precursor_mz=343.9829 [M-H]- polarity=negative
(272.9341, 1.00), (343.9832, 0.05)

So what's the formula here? C10H12BrN5O2S
Functional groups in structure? sulfonamide, benzene ring, aryl bromide
Best-matching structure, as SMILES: c1ccc(Br)c(C)c1S(=O)(=O)NCc1nnn(C)n1
Instrument: Bruker timsTOF Pro 2
Collision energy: 20 eV
CCS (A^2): 161.6
